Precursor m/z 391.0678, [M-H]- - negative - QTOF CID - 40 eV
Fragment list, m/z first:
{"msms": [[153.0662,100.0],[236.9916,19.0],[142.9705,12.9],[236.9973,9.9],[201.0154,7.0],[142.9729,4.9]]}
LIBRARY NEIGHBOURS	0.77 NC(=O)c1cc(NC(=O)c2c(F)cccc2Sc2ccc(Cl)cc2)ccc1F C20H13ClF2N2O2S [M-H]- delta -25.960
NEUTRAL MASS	392.0762
FORMULA	C19H18ClFN2O2S
PRECURSOR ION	C19H17ClFN2O2S-
FRAGMENTS	153.0662 C7H9N2O2-; 142.9729 C6H4ClS-
GROUPS	amide; lactam; benzene ring; aryl fluoride; aryl chloride
NAME	2-[(4-chlorophenyl)sulfanyl]-6-fluoro-N-(4-methyl-2-oxopiperidin-3-yl)benzamide
SMILES	CC1CCNC(=O)C1NC(=O)c1c(F)cccc1Sc1ccc(Cl)cc1
